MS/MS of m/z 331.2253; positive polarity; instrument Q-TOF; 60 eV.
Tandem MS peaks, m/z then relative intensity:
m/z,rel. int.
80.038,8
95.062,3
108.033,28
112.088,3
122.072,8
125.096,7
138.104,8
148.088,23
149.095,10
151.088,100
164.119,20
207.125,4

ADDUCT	[M+H]+
FORMULA	C17H26N6O
SMILES	CC(C)Cc1cc(C(=O)NC2CCc3nnc(C(C)C)n3C2)[nH]n1
